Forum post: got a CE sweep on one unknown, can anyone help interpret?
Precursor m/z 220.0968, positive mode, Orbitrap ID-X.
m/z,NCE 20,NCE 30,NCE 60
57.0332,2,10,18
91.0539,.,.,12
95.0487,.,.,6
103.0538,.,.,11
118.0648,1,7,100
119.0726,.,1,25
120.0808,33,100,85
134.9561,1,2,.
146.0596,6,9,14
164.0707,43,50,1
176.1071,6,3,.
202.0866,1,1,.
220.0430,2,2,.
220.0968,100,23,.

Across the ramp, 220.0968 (C12H14NO3+) is the base peak at the low end and 118.0648 (C8H8N+) at the high end.
Question: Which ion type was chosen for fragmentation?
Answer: [M+H]+
Question: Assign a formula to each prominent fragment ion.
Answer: 164.0707 C9H10NO2+; 146.0596 C9H8NO+; 120.0808 C8H10N+; 119.0726 C8H9N+; 118.0648 C8H8N+; 103.0538 C8H7+; 91.0539 C7H7+; 57.0332 C3H5O+
Question: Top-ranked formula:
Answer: C12H13NO3
Question: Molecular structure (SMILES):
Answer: CCC(=O)N1CCc2cc(C(=O)O)ccc21
